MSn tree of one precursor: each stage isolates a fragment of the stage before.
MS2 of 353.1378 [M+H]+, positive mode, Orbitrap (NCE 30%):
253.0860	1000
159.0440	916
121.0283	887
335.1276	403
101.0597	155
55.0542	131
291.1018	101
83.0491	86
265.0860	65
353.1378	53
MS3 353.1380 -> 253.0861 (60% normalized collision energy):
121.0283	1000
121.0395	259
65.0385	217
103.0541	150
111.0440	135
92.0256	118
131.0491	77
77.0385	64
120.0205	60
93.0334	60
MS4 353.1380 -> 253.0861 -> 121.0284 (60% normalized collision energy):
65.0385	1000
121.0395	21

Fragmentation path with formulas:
C21H21O5+ -(C5H8O2)-> C16H13O3+ -(C9H8O)-> C7H5O2+
1. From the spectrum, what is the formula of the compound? C21H20O5
2. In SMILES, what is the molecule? C#CCOc1ccc(C(=O)c2ccc(OCCCCC(=O)O)cc2)cc1
